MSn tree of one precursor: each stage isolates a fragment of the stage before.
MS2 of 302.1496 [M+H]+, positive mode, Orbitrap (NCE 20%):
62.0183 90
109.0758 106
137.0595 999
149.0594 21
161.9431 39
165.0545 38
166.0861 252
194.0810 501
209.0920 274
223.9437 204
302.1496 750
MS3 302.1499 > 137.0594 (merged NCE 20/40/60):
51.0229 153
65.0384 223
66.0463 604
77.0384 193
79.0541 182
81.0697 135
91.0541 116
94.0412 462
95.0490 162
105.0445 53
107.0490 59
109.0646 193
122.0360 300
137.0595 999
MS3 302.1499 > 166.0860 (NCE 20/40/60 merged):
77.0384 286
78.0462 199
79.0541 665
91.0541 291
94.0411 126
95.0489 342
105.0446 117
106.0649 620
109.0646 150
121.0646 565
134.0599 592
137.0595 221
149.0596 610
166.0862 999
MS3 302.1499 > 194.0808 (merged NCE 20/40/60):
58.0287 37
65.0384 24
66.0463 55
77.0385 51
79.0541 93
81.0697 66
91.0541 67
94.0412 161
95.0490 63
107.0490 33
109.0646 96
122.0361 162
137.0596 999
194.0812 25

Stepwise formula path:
C16H20N3O3+ -(C8H11N3O)-> C8H9O2+
C16H20N3O3+ -(C7H8N2O)-> C9H12NO2+
C16H20N3O3+ -(C6H8N2)-> C10H12NO3+
Q: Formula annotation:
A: C16H19N3O3
Q: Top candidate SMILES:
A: COc1cccc(CNCc2cccnc2)c1OCC(N)=O
Q: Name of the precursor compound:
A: 2-(2-methoxy-6-{[(pyridin-3-ylmethyl)amino]methyl}phenoxy)acetamide
